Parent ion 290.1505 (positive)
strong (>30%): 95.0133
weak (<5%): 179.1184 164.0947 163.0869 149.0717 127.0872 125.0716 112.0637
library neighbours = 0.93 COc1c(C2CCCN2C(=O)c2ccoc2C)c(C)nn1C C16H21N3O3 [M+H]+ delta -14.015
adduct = [M+H]+
neutral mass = 289.1426
candidate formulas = C10H22F3N3OS (-1.2 ppm), C15H19N3O3 (+2.0 ppm), C12H23ClF3NO (+4.1 ppm), C11H23F3NO2P (+4.7 ppm); 19 CHNOPSFCl formulas within 10 ppm
formula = C15H19N3O3
rdbe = 8
smiles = COc1c(C2CCCN2C(=O)c2ccoc2)c(C)nn1C
instrument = Bruker timsTOF Pro 2
collision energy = 40 eV
ccs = 164.8
